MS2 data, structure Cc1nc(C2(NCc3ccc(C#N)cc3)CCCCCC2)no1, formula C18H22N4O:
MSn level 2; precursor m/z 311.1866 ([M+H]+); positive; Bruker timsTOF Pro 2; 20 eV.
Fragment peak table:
intense (above 30% of base peak)	137.1081 [C8H13N2+]; 179.1185 [C10H15N2O+]; 227.1552 [C15H19N2+]
moderate (5-30%)	95.0863 [C7H11+]; 116.0505 [C8H6N+]; 133.0769 [C8H9N2+]
faint (below 5%)	311.1868 [C18H23N4O+]
